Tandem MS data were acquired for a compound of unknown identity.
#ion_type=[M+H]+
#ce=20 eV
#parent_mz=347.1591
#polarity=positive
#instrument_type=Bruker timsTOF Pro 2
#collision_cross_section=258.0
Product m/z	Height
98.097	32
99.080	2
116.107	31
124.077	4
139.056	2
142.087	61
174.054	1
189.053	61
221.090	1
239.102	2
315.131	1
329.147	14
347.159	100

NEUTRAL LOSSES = H2O (water) to 329.147
FORMULA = C16H21F3N2O3
SMILES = COc1ccc(C(NC(=O)N2CCC(C(C)O)C2)C(F)(F)F)cc1
